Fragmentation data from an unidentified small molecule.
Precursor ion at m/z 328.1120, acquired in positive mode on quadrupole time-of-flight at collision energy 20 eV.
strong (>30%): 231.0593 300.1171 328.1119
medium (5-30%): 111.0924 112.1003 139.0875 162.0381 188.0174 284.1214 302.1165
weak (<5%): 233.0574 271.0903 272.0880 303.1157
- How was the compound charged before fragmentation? [M+H]+
- Formula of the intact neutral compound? C17H17N3O2S
- What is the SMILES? O=C(c1nc(-c2ccccc2)cs1)N1CCN(C2CC2)C(=O)C1
